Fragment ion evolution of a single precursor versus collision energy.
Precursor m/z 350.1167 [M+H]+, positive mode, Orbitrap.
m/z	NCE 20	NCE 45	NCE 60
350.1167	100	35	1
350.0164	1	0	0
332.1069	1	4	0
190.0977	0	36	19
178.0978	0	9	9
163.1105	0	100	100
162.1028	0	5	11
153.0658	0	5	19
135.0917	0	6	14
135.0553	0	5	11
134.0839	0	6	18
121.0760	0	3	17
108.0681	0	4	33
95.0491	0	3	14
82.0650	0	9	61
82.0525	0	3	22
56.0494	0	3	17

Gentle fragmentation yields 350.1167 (C16H20N3O4S+) as the main ion, while stronger fragmentation makes 163.1105 (C9H13N3+) the main ion.
formula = C16H19N3O4S
smiles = c1(S(=O)(=O)N2CCC(c3nc(C(=O)O)c(C)[nH]3)CC2)ccccc1
